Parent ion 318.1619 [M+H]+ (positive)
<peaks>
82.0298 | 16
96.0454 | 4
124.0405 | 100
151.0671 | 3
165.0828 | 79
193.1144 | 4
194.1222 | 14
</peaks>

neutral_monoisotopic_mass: 317.1540. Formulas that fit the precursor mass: C17H20FN3O2 (+2.1 ppm), C9H24FN5O4S (+4.2 ppm), C10H25FN3O5P (+9.6 ppm); 29 CHNOPSFCl formulas within 10 ppm. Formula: C17H20FN3O2. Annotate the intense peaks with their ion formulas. 194.1222 C11H15FN2+, 193.1144 C11H14FN2+, 165.0828 C9H10FN2+, 151.0671 C8H8FN2+, 124.0405 C6H6NO2+. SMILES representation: C1CN(CCC)c2ccc(F)cc2N1C(=O)c1nc(C)oc1C. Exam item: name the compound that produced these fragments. 4-(2,5-dimethyl-1,3-oxazole-4-carbonyl)-6-fluoro-1-propyl-1,2,3,4-tetrahydroquinoxaline. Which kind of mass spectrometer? Bruker timsTOF Pro 2. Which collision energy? 40 eV. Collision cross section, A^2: 171.7.
